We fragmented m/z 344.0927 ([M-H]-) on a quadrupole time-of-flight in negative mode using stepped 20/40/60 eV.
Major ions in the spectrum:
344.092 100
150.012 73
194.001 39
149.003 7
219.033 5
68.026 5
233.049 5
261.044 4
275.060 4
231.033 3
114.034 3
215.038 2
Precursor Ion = C16H15ClN5O2-
Fragments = 233.049 C12H10ClN2O-; 219.033 C11H8ClN2O-; 150.012 C8H5ClN-; 149.003 C8H4ClN-; 68.026 C2H2N3-
Formula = C16H16ClN5O2
Rdbe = 11
Groups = amide; benzene ring; indole; morpholine; aryl chloride
Smiles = O=C(c1cc2cc(Cl)ccc2[nH]1)N1CCOC(Cn2ccnn2)C1
